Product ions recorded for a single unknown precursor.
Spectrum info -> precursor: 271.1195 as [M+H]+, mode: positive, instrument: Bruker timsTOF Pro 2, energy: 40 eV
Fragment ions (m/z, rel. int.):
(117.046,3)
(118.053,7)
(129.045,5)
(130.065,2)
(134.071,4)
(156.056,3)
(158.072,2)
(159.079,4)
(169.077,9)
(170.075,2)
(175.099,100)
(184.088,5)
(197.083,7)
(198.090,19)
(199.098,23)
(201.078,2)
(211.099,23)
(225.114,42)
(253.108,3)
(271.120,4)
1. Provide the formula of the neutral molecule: C14H14N4O2
2. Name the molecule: 4-{2-methyl-[1,2,4]triazolo[1,5-c]quinazolin-5-yl}butanoic acid
3. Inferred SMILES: n1c(C)nc2c3ccccc3nc(CCCC(=O)O)n12
